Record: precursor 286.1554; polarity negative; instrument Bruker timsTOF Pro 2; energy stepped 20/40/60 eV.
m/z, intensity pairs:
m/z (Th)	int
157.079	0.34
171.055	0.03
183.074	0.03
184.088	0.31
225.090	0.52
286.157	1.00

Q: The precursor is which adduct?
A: [M-H]-
Q: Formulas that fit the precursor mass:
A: C16H21N3O2 (-2.4 ppm), C8H23ClFN7O (-3.4 ppm), C9H21N9S (-4.8 ppm), C13H22FN3O3 (-6.4 ppm), C8H22FN5O5 (+7.6 ppm); 15 CHNOPSFCl formulas within 10 ppm
Q: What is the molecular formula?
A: C16H21N3O2
Q: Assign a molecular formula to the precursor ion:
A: C16H20N3O2-
Q: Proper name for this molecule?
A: N-(3-ethoxy-2-methoxycyclobutyl)-8-methylquinazolin-4-amine
Q: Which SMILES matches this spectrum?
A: CCOC1CC(Nc2ncnc3c(C)cccc23)C1OC
